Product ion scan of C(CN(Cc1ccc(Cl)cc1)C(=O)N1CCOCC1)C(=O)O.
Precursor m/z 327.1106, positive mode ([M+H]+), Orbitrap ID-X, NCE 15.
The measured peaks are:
mzs: [86.060, 88.076, 114.055, 125.015, 154.042, 185.092, 196.053, 201.088, 212.084, 327.111]
intensities: [6, 12, 6, 100, 2, 15, 7, 4, 31, 11]
